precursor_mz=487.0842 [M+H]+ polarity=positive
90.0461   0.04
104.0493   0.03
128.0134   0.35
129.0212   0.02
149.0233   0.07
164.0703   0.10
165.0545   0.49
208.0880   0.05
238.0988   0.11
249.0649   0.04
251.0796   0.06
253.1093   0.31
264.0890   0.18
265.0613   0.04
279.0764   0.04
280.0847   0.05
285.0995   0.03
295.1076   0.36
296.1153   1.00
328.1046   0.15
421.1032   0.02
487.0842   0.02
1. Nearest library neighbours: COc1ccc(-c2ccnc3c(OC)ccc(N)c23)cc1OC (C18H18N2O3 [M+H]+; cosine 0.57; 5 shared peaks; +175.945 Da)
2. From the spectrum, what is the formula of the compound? C22H19ClN4O5S
3. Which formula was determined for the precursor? C22H20ClN4O5S+
4. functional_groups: methoxy, sulfonamide, benzene ring, pyridine, aryl chloride
5. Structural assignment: COc1ccc(-c2nnc(-c3ccc(C)c(S(=O)(=O)Nc4ccc(Cl)cn4)c3)o2)cc1OC
6. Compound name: N-(5-CHLOROPYRIDIN-2-YL)-5-[5-(3,4-DIMETHOXYPHENYL)-1,3,4-OXADIAZOL-2-YL]-2-METHYLBENZENE-1-SULFONAMIDE
7. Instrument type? Orbitrap ID-X
8. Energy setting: NCE 45%
